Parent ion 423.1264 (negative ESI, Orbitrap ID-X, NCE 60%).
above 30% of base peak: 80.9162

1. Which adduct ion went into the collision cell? [M+Cl]-
2. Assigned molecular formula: C19H24N4O3S
